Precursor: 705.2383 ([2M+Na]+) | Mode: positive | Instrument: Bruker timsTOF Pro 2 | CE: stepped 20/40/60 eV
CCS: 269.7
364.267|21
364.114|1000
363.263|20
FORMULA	C17H18F3NO3
